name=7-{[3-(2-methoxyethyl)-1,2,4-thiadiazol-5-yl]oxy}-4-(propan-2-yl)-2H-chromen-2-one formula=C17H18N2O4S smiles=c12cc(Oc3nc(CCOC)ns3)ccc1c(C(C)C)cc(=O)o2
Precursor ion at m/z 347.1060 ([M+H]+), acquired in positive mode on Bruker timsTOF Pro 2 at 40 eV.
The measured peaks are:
big peaks, > 30 % | 119.086 147.081 175.076 203.071 204.078
mid-size peaks, 5–30 % | 91.055 129.070 131.086 157.065 161.060 240.102 315.081
